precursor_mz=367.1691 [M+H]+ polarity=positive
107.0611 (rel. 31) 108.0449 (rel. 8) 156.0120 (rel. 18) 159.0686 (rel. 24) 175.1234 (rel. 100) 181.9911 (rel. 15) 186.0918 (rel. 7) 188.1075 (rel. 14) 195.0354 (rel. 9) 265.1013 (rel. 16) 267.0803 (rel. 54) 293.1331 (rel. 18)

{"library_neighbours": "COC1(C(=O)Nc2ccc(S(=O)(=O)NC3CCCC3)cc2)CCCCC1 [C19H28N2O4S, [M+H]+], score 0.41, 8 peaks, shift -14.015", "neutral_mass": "366.1613", "candidate_formulas": "C18H32ClFS2 (+0.1 ppm), C18H26N2O4S (+1.4 ppm), C15H24F6O3 (-3.1 ppm); 77 CHNOPSFCl formulas within 10 ppm", "formula": "C18H26N2O4S", "precursor_ion": "C18H27N2O4S+", "smiles": "C1(NS(=O)(=O)c2ccc(NC(=O)CC3(OC)CCC3)cc2)CCCC1", "instrument": "Bruker timsTOF Pro 2", "collision_energy": "40 eV", "ccs": "199.0"}
